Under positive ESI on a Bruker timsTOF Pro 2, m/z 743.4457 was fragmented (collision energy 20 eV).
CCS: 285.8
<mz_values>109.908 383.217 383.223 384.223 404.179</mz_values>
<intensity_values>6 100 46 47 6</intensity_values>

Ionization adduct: [2M+Na]+. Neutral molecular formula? C18H28N6O2.
